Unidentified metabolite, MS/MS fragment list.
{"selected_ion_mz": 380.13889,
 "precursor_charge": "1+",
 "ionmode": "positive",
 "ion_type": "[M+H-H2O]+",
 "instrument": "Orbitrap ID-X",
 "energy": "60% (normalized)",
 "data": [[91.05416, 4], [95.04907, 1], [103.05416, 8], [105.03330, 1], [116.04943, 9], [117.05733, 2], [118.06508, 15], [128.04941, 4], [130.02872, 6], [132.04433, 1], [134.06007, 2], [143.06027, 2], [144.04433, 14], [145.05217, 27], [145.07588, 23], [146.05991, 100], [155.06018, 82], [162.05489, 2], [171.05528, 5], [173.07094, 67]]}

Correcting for [M+H-H2O]+, the parent compound comes out at 380.13889 + 17.0033 = 397.1422 Da.
For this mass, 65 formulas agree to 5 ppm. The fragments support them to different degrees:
C14H17F2N9O3 -0.2 ppm, 100%
C16H23N5O5S +0.5 ppm, 100%
C24H19N3O3 -1.2 ppm, 100%
C15H21FN7O3P -1.4 ppm, 100%
Rather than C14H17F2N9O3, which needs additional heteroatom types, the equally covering C24H19N3O3 is selected (-1.2 ppm, RDBE 17).
Proposed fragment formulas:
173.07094 C10H9N2O+, loss of C14H9NO
155.06018 C10H7N2+, loss of C14H11NO2
146.05991 C9H8NO+, loss of C15H10N2O
145.07588 C9H9N2+, loss of C15H9NO2
145.05217 C9H7NO+, loss of C15H11N2O
Portions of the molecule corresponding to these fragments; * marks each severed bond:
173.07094 *Cc1nn(C)c(=O)c2ccccc12
With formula C24H19N3O3, the structure that explains the spectrum is Cn1nc(CNC(=O)c2ccccc2C(=O)c2ccccc2)c2ccccc2c1=O.
